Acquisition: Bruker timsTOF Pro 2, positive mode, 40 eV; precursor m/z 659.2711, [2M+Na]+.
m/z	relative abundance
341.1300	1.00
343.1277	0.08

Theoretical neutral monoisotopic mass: 318.1402. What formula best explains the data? C17H22N2O2S.
